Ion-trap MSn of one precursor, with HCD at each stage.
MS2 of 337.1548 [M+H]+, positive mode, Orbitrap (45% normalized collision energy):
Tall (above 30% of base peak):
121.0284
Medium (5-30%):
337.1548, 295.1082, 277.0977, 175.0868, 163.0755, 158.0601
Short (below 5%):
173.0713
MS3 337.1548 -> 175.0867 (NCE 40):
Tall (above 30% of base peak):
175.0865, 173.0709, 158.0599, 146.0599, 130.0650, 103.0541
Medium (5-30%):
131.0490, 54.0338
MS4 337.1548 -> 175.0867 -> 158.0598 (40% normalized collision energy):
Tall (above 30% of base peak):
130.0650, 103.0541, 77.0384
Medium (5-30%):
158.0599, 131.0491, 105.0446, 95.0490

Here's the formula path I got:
C20H21N2O3+ -(C10H10O2)-> C10H11N2O+ -(H3N)-> C10H8NO+
1. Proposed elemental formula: C20H20N2O3
2. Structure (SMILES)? CC(C)Oc1ccc(C(=O)NCc2cncc(-c3ccoc3)c2)cc1
